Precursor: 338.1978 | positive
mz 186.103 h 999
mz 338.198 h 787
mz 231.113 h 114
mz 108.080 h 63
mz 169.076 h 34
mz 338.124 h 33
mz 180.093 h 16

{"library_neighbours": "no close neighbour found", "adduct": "[M+H]+", "candidate_formulas": "C19H23N5O (+0.8 ppm), C11H24F5N5O (+1.3 ppm), C17H28N3O2P (-4.1 ppm), C18H28ClN3O (-4.6 ppm), C18H27NO5 (+4.7 ppm); 12 CHNOPSFCl formulas within 5 ppm", "formula": "C19H23N5O", "rdbe": "11", "smiles": "CC(C)(C)c1ccc(OCC2CCN(c3cccnc3C#N)C2)nn1", "instrument": "Orbitrap ID-X", "collision_energy": "NCE 20%"}
